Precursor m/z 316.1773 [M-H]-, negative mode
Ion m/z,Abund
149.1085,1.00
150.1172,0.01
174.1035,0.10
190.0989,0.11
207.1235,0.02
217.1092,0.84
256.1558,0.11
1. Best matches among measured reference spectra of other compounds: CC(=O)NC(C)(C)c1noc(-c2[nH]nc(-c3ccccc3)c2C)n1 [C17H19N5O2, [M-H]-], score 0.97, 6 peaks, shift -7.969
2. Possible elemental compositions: C16H23N5O2 (-1.9 ppm), C11H26F3N5S (-4.8 ppm), C13H24FN5O3 (-5.5 ppm), C14H28N3O3P (-7.1 ppm); 14 CHNOPSFCl formulas within 10 ppm
3. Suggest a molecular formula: C16H23N5O2
4. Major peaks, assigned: 256.1558 C14H18N5-, 217.1092 C11H13N4O-, 149.1085 C9H13N2-
5. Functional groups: amide, pyrazole
6. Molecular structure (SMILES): CC(=O)NC(C)(C)c1noc(-c2cc(C3CCCCC3)n[nH]2)n1
7. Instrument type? Bruker timsTOF Pro 2
8. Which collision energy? 40 eV
9. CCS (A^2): 190.6
